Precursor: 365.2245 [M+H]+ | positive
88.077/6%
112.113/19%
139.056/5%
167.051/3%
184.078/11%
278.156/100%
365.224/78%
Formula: C20H29FN2O3
Precursor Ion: C20H30FN2O3+
Smiles: COc1ccc(F)cc1CC(=O)NC(C)C1(N2CCOCC2)CCCC1
Instrument: Bruker timsTOF Pro 2
Collision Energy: 20 eV
Ccs: 182.0
